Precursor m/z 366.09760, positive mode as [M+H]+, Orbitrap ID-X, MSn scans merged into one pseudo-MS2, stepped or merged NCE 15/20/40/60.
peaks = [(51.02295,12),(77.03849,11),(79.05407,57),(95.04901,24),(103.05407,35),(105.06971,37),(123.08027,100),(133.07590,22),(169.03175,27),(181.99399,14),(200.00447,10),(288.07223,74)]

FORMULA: C15H18F3NO4S
FRAGMENTS: 169.03175 C8H9O2S+, 95.04901 C6H7O+, 79.05407 C6H7+
DIAGNOSTIC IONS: 77.03849 = phenyl
RDBE: 6
GROUPS: amide; sulfone; alcohol; benzene ring; trifluoromethyl
SMILES: CS(=O)(=O)c1cc(CNC(=O)C2(O)CCCC2)cc(C(F)(F)F)c1
